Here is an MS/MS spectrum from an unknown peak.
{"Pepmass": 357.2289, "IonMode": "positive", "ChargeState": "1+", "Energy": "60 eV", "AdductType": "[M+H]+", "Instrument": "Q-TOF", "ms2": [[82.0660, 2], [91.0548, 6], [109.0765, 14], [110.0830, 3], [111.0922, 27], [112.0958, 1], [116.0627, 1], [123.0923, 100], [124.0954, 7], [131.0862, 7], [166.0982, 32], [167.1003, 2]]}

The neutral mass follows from [M+H]+ as 357.2289 - 1.0073 = 356.2216 Da.
With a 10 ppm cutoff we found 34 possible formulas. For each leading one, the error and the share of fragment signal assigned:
C20H28N4O2 +1.1 ppm, 92%
C17H29FN4O3 -2.1 ppm, 92%
C13H25FN10O +5.4 ppm, 92%
Coverage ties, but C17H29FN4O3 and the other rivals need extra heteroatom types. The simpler C20H28N4O2 is right (+1.1 ppm; RDBE 9).
Annotated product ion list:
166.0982 C8H12N3O+, loss of C12H17NO
131.0862 C10H11+, loss of C10H18N4O2
123.0923 C7H11N2+, loss of C13H18N2O2
111.0922 C6H11N2+, loss of C14H18N2O2
109.0765 C6H9N2+, loss of C14H20N2O2
91.0548 C7H7+, loss of C13H22N4O2; benzyl/tropylium
Match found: C20H28N4O2 / Cc1nn(C)c(C)c1CNC(=O)N1CCOC(CCc2ccccc2)C1
